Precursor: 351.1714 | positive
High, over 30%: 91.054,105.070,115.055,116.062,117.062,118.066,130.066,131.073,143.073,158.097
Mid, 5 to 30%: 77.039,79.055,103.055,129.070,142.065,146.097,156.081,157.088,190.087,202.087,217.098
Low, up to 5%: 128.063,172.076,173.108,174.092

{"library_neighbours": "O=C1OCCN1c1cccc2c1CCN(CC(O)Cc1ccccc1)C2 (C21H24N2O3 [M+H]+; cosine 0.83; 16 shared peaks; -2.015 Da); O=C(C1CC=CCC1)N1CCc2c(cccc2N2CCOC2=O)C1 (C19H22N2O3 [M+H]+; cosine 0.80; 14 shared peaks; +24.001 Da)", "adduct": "[M+H]+", "formula": "C21H22N2O3", "fragments": "130.066 C9H8N+; 105.070 C8H9+; 91.054 C7H7+", "diagnostic_ions": "91.054 = benzyl/tropylium", "smiles": "O=C(CCc1ccccc1)N1CCc2c(cccc2N2CCOC2=O)C1", "instrument": "Bruker timsTOF Pro 2", "collision_energy": "60 eV", "ccs": "182.2"}
